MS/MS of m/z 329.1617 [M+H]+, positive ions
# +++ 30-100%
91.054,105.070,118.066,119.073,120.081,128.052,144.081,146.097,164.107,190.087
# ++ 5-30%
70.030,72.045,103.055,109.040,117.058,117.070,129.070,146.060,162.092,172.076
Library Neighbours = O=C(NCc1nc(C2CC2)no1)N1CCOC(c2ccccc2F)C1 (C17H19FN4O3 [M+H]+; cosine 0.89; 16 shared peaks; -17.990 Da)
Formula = C17H20N4O3
Smiles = C1CN(C(=O)NCc2nc(C3CC3)no2)CC(c2ccccc2)O1
Instrument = Bruker timsTOF Pro 2
Collision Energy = 40 eV
Ccs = 181.4
